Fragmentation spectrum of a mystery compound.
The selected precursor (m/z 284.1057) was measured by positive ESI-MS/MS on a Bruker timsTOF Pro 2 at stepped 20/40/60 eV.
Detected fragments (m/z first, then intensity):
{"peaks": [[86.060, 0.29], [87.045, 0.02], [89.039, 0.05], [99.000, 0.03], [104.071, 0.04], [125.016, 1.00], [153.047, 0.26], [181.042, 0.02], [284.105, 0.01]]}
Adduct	[M+H]+
Formula	C14H18ClNO3
Smiles	CC(Cc1cccc(Cl)c1)C(=O)NCCCC(=O)O
